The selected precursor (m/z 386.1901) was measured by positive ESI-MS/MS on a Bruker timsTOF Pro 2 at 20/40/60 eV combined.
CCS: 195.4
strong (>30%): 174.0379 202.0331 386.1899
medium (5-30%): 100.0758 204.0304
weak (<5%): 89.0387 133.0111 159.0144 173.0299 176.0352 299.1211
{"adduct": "[M+H]+", "formula": "C21H27N3O2S", "precursor_ion": "C21H28N3O2S+", "fragments": "202.0331 C11H8NOS+, 174.0379 C10H8NS+, 100.0758 C5H10NO+", "smiles": "Cc1nc(-c2cccc(C(=O)N3CCCC(CN4CCOCC4)C3)c2)cs1"}
